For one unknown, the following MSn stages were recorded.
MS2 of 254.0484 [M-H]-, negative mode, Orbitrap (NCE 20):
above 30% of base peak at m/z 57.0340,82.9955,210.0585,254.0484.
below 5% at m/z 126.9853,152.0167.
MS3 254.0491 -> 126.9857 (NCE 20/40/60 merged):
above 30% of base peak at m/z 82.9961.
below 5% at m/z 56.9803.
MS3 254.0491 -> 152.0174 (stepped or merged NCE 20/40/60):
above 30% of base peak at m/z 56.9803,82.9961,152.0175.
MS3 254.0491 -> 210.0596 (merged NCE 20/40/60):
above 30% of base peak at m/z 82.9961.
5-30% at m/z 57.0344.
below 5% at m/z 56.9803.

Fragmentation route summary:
C11H12NO4S- -(C4H6O3)-> C7H6NOS-
C11H12NO4S- -(CO2)-> C10H12NO2S-
formula: C11H13NO4S
smiles: O=C(O)CC1COCCN1C(=O)c1cccs1
